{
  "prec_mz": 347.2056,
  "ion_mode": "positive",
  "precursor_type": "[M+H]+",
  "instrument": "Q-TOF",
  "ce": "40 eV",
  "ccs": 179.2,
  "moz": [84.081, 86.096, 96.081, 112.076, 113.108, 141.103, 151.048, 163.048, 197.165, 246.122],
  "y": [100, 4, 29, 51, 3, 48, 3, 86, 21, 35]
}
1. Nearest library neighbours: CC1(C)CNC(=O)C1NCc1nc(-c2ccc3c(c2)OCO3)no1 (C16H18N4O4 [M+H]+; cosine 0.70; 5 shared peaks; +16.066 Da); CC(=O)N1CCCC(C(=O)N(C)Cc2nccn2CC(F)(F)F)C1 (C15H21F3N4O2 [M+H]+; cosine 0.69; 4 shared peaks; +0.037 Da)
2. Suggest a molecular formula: C16H25F3N4O
3. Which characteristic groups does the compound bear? amide; tertiary amine; piperidine; imidazole; trifluoromethyl
4. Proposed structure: CC(C)(C)NC(=O)C1CCCCN1Cc1nccn1CC(F)(F)F
